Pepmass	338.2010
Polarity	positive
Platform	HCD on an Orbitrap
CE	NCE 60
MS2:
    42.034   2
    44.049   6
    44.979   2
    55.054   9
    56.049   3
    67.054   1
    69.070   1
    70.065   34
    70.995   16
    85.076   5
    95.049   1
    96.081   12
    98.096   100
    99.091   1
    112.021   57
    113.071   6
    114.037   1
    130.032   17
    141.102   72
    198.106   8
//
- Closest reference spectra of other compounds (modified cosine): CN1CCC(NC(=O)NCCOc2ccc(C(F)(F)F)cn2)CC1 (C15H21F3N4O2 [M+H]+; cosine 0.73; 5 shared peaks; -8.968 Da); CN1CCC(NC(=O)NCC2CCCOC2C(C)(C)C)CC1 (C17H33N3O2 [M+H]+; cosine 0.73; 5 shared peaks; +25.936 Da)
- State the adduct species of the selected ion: [M+H]+
- What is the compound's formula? C16H27N5OS
- Identify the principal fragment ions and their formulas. 141.102 C7H13N2O+, 112.021 C5H6NS+, 98.096 C6H12N+, 96.081 C6H10N+, 70.065 C4H8N+
- Single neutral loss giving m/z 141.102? C9H15N3S
- Structure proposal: Cc1nc(CN2CCN(C(=O)NC3CCN(C)CC3)CC2)cs1
